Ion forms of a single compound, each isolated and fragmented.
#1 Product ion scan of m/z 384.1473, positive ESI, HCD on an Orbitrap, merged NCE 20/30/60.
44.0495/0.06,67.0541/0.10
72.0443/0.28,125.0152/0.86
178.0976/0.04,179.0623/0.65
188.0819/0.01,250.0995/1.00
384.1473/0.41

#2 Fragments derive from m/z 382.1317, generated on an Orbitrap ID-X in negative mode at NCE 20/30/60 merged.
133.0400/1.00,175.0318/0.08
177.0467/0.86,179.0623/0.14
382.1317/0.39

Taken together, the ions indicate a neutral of 383.1400 from 384.1473 as [M+H]+, 383.1390 from 382.1317 as [M-H]-.
Formula	C21H22ClN3O2
Fragments	from the [M+H]+ precursor, 250.0995 C14H17ClNO+, 179.0623 C11H12Cl+, 125.0152 C7H6Cl+, 72.0443 C3H6NO+, 67.0541 C5H7+
Smiles	C1(C(=O)NCCn2cc(-c3ccco3)cn2)(c2ccc(Cl)cc2)CCCC1
